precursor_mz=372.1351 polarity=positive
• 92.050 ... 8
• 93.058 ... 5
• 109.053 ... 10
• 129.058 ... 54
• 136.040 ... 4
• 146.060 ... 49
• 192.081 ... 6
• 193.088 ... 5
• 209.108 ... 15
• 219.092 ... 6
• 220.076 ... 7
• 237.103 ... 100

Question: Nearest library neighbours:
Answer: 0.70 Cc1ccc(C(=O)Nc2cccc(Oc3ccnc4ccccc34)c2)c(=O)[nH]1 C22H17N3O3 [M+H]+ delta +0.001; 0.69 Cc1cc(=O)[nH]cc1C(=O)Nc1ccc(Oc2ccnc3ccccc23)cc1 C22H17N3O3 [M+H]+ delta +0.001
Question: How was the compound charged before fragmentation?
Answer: [M+H]+
Question: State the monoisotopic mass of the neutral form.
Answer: 371.1270
Question: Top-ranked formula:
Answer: C22H17N3O3
Question: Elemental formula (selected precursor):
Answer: C22H18N3O3+
Question: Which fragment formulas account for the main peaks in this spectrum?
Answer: 237.103 C15H13N2O+, 220.076 C15H10NO+, 209.108 C14H13N2+, 192.081 C14H10N+, 146.060 C9H8NO+, 129.058 C9H7N+, 109.053 C6H7NO+, 92.050 C6H6N+
Question: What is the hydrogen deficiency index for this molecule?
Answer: 16
Question: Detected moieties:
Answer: amide, benzene ring, pyridine
Question: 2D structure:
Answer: Cc1ccc(C(=O)Nc2ccc(Oc3ccnc4ccccc34)cc2)c(=O)[nH]1
Question: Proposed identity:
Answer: 6-methyl-2-oxo-N-[4-(quinolin-4-yloxy)phenyl]-1,2-dihydropyridine-3-carboxamide
Question: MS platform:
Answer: Bruker timsTOF Pro 2
Question: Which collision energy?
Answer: 60 eV
Question: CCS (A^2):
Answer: 199.1
